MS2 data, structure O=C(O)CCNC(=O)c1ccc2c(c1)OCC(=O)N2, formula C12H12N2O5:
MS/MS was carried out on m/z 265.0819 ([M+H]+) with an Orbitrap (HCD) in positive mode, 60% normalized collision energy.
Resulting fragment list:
mz	RA	ion
65.0387	37	C5H5+
78.0340	10	C5H4N+
92.0497	50	C6H6N+
95.0495	8
105.0338	16	C7H5O+
106.0290	19	C6H4NO+
120.0448	30	C7H6NO+
124.0397	39
148.0399	42	C8H6NO2+
166.0507	37
176.0351	100	C9H6NO3+
